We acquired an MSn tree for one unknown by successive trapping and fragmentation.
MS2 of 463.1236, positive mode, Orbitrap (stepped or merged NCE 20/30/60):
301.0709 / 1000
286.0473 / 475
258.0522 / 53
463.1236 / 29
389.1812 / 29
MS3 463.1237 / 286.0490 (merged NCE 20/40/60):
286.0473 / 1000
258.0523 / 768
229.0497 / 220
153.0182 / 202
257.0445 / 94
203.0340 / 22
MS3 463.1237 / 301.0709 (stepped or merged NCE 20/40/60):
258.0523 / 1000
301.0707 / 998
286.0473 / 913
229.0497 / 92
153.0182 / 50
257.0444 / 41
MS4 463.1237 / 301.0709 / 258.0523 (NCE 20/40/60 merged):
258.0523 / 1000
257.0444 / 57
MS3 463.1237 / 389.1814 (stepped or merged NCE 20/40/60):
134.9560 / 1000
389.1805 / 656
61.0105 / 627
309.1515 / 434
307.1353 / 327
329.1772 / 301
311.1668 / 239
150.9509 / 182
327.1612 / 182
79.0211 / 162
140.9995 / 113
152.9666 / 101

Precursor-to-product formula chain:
C22H23O11+, minus C7H13O5 gives C15H10O6+
C22H23O11+, minus C6H10O5 gives C16H13O6+, minus C2H3O gives C14H10O5+
1. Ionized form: [M+H]+
2. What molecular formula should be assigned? C22H22O11
3. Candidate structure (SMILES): COc1ccc(-c2cc(=O)c3c(O)cc(OC4OC(CO)C(O)C(O)C4O)cc3o2)cc1O
4. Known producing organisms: Ferulopsis hystrix, Galium verum, Galium mollugo, Galium album
